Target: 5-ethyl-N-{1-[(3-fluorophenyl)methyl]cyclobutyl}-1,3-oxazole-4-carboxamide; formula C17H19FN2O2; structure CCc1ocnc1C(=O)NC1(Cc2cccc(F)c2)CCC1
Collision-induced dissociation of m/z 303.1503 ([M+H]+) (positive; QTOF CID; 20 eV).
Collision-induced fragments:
Peak	MZ	Abund	ion
1	109.0455	38	C7H6F+
2	124.0402	79	C6H6NO2+
3	141.0666	100	C6H9N2O2+
4	163.0926	18	C11H12F+
CCS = 164.9
